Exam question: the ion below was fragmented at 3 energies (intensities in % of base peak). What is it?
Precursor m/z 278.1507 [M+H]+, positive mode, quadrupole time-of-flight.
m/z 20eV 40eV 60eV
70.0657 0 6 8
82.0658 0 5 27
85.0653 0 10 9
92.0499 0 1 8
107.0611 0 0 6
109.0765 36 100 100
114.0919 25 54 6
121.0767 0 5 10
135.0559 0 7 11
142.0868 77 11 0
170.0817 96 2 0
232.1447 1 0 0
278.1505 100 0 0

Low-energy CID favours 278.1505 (C14H20N3O3+), whereas high-energy CID favours 109.0765 (C6H9N2+).
Fragment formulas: 170.0817 C8H12NO3+; 142.0868 C7H12NO2+; 135.0559 C7H7N2O+; 121.0767 C7H9N2+; 114.0919 C6H12NO+; 109.0765 C6H9N2+; 85.0653 C5H9O+; 82.0658 C5H8N+. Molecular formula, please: C14H19N3O3. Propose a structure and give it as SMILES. Cc1ncccc1NC(=O)CN1CCCCC(O)C1=O.
